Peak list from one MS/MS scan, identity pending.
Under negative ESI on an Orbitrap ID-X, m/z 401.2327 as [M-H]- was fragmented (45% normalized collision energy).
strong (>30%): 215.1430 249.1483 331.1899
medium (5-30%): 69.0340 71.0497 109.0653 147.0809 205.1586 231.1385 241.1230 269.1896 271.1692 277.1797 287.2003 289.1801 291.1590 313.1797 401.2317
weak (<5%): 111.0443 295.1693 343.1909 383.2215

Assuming [M-H]-, subtracting the adduct gives 401.2327 + 1.0073 = 402.2400 Da for the neutral.
How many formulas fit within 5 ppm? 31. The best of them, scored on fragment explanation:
C18H35N4O4P +1.0 ppm, 95%
C24H34O5 -1.6 ppm, 100%
C17H31FN6O4 +2.2 ppm, 99%
C17H34N6O3S -3.3 ppm, 100%
C11H32FN10O3P +4.8 ppm, 95%
Coverage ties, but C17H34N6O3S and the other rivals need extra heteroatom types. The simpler C24H34O5 is right (-1.6 ppm; RDBE 8).
Assigned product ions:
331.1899 C20H27O4-, loss of C4H6O
313.1797 C20H25O3-, loss of C4H8O2
291.1590 C17H23O4-, loss of C7H10O
287.2003 C19H27O2-, loss of C5H6O3
269.1896 C19H25O-, loss of C5H8O4
249.1483 C15H21O3-, loss of C9H12O2
215.1430 C15H19O-, loss of C9H14O4
109.0653 C7H9O-, loss of C17H24O4
69.0340 C4H5O-, loss of C20H28O4
Fragment-to-structure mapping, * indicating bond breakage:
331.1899 *C1CC(=O)C2C(CC(=O)C3(C)C(C(C)CCC(=O)O)CCC23)C1(*)C
291.1590 *CC(=O)C1C(*)CC(=O)C2(C)C(C(C)CCC(=O)O)CCC12
249.1483 *C1CC(=O)C2(C)C(C(C)CCC(=O)O)CCC2C1*
109.0653 *C1CC(=O)CCC1(*)C
The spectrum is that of dehydrocholic acid, C24H34O5, SMILES CC(CCC(=O)O)C1CCC2C3C(=O)CC4CC(=O)CCC4(C)C3CC(=O)C12C.
Note: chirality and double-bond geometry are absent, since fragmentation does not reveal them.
